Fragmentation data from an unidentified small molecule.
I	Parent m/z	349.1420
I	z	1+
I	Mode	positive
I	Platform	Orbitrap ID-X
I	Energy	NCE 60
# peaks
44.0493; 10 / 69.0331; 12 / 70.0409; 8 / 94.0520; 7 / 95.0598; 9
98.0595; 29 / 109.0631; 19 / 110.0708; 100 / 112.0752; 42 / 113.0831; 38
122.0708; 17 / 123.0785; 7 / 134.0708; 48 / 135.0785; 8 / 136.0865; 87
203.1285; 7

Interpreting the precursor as [M+H]+ gives M = 349.1420 - 1.0073, i.e. 348.1347 Da.
44 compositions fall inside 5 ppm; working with C17H21ClN4O2 (-1.7 ppm; RDBE 9).
Fragment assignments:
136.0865 C7H10N3+, loss of C10H12ClNO2
134.0708 C7H8N3+, loss of C10H14ClNO2
122.0708 C6H8N3+, loss of C11H14ClNO2
112.0752 C6H10NO+, loss of C11H12ClN3O
110.0708 C5H8N3+, loss of C12H14ClNO2
109.0631 C5H7N3+, loss of C12H15ClNO2
98.0595 C5H8NO+, loss of C12H14ClN3O
Candidate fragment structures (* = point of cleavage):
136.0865 *CCNc1ccc(C)nn1
134.0708 *CCNc1ccc(C)nn1
122.0708 *CNc1ccc(C)nn1
112.0752 *CCNC(=O)C(*)(C)C
With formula C17H21ClN4O2, the structure that explains the spectrum is C(=O)(NCCNc1ccc(C)nn1)C(C)(C)Oc1ccc(Cl)cc1.
